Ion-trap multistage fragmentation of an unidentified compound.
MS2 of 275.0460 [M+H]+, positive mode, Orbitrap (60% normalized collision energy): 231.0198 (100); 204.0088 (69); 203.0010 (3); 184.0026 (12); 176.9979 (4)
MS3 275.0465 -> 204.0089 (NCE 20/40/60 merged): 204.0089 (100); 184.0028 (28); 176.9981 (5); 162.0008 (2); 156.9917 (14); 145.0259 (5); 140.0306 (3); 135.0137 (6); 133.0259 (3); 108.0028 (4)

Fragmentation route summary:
C11H10F3N2OS+ -(C3H5NO)-> C8H5F3NS+
Based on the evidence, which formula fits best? C11H9F3N2OS. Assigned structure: OC1CN(c2nc3cc(C(F)(F)F)ccc3s2)C1.
